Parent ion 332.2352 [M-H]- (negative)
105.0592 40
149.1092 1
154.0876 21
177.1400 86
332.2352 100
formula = C19H31N3O2
smiles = CCN(CC)Cc1cccc(NC(=O)C(C)NC(=O)C(C)(C)C)c1
name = N-[1-({3-[(diethylamino)methyl]phenyl}carbamoyl)ethyl]-2,2-dimethylpropanamide
instrument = Bruker timsTOF Pro 2
collision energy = stepped 20/40/60 eV
ccs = 195.5
